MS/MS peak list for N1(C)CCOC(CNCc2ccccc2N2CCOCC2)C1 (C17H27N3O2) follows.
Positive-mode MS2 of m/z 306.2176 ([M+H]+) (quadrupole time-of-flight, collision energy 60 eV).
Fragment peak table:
Ion m/z,Height %,assignment
91.055,65,C7H7+
105.071,8,C8H9+
117.058,34,C8H7N+
118.066,100,C8H8N+
120.082,39,C8H10N+
130.066,27,C9H8N+
131.074,33,C9H9N+
132.081,26,C9H10N+
133.089,11,C9H11N+
146.097,26,C10H12N+
148.114,28,C10H14N+
176.108,10,C11H14NO+
